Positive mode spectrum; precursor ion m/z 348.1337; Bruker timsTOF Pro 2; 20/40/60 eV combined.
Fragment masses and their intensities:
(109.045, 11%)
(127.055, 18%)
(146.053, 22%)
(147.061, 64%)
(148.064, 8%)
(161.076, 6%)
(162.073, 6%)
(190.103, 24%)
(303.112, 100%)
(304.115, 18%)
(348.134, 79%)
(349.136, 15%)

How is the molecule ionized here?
[M+H]+
Candidate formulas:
C15H17F4N3O2 (+2.1 ppm), C14H23Cl2N5O (-4.4 ppm), C13H22N3O6P (+5.2 ppm), C16H21N5S2 (+7.4 ppm); 77 CHNOPSFCl formulas within 10 ppm
Which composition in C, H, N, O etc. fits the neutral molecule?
C15H17F4N3O2
Label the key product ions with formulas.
303.112 C14H15F4N2O+, 190.103 C12H13FN+, 147.061 C10H8F+, 127.055 C10H7+, 109.045 C7H6F+
Inferred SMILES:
NC(=O)CN1CCC(c2ccc(F)cc2)C(NC(=O)C(F)(F)F)C1
